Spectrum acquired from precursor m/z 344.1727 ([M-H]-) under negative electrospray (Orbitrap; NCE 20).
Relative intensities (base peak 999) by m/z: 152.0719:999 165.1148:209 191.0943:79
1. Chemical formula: C17H23N5O3
2. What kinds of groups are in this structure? methoxy; urea; benzene ring; pyrimidine
3. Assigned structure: COc1cc(NC(=O)Nc2c(C)nc(N(C)C)nc2C)cc(OC)c1
